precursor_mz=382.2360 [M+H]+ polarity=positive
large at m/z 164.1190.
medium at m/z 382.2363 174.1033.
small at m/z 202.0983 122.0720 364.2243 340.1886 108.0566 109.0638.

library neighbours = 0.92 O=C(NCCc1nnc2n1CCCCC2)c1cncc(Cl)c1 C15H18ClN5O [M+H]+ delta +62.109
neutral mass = 381.2277
candidate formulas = C20H27N7O (+2.7 ppm), C17H37ClN3O2P (-6.5 ppm), C22H36ClNS (+7.9 ppm); 36 CHNOPSFCl formulas within 10 ppm
formula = C20H27N7O
groups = amide, pyridine, pyrazole
smiles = Cc1cc(C(=O)NCCc2nnc3n2CCCCC3)c2cnn(C(C)C)c2n1
instrument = Bruker timsTOF Pro 2
collision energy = 40 eV
ccs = 205.7
